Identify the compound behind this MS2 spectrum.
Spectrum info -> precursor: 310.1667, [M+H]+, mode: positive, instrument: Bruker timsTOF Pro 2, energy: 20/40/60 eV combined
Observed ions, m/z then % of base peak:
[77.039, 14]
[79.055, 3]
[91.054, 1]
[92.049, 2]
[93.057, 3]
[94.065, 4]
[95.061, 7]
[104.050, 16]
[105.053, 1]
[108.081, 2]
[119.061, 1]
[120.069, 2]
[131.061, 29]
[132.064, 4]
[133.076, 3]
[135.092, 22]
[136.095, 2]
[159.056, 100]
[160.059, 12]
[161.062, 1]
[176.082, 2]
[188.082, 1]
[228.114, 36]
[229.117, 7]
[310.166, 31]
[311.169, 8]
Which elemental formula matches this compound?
C17H19N5O
Structure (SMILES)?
Cc1ccn2cc(C(=O)N3CCCC3c3cnn(C)c3)nc2c1
